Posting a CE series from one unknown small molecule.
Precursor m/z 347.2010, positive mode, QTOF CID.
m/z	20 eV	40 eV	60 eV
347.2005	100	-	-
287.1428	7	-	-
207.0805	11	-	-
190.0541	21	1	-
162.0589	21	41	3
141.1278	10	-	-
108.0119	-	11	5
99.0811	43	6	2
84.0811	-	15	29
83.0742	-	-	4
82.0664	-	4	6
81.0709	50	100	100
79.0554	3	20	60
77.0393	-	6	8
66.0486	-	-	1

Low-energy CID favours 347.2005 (C16H31N2O4S+), whereas high-energy CID favours 81.0709 (C6H9+).
Q: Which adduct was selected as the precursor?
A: [M+H]+
Q: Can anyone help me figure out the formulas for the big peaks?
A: 190.0541 C7H12NO3S+; 162.0589 C6H12NO2S+; 141.1278 C9H17O+; 108.0119 C2H6NO2S+; 99.0811 C6H11O+; 84.0811 C5H10N+; 81.0709 C6H9+; 79.0554 C6H7+
Q: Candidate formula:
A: C16H30N2O4S
Q: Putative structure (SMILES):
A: CC(C)OC1CC(NC(=O)C2CCN(S(C)(=O)=O)CC2)C1(C)C
